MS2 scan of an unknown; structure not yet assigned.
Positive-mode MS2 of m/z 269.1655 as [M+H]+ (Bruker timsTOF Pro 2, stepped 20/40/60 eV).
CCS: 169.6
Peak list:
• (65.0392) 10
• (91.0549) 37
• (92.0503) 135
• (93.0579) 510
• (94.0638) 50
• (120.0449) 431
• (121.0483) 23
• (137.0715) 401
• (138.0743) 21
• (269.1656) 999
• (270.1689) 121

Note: [M+H]+ assumed; M = 269.1655 - 1.0073 = 268.1582 Da.
Elemental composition C17H20N2O (+2.5 ppm, RDBE 9), picked from 13 formulas within 10 ppm.
Sub-formulas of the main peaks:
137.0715 C7H9N2O+, loss of C10H12
120.0449 C7H6NO+, loss of C10H15N
93.0579 C6H7N+, loss of C11H14NO
92.0503 C6H6N+, loss of C11H15NO
91.0549 C7H7+, loss of C10H14N2O; benzyl/tropylium
Rough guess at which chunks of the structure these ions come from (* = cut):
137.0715 *NC(=O)Cc1cccnc1
120.0449 *C(=O)Cc1cccnc1
93.0579 *Cc1cccnc1
92.0503 *Cc1cccnc1
The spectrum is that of N-(2-methyl-1-phenylpropan-2-yl)-2-(pyridin-3-yl)acetamide, C17H20N2O, SMILES CC(C)(Cc1ccccc1)NC(=O)Cc1cccnc1.
